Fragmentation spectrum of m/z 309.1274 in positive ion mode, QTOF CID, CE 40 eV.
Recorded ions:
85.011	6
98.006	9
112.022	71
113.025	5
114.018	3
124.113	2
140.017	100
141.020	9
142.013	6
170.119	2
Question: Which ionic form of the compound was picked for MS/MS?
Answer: [M+H]+
Question: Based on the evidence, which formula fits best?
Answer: C15H20N2O3S
Question: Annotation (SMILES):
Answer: O=C(O)C1CC2CCCCC2N1C(=O)CCc1cscn1
Question: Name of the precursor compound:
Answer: 1-[3-(1,3-thiazol-4-yl)propanoyl]-octahydro-1H-indole-2-carboxylic acid
